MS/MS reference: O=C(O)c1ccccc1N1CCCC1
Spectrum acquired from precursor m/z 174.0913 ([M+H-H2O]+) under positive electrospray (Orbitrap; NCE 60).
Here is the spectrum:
**Intense** 78.0335; 95.0487; 128.0616; 154.0647
**Moderate** 51.0227; 77.0382; 96.0440; 104.0490; 117.0568; 129.0695; 130.0648; 145.0644; 155.0726; 156.0806
